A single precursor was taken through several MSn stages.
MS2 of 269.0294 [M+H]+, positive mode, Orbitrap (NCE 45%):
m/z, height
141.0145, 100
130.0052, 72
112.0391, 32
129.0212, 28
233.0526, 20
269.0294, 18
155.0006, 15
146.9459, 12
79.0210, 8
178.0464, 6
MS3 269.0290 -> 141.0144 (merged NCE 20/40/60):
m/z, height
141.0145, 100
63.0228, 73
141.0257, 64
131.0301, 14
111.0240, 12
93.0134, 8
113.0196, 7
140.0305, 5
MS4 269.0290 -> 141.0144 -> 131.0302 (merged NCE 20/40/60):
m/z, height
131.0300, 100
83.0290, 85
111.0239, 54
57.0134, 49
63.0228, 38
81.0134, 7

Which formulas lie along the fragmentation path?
C12H8ClF2N2O+ -(C5H5ClN2)-> C7H3F2O+
formula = C12H7ClF2N2O
smiles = O=C(Nc1ccc(Cl)nc1)c1ccc(F)c(F)c1
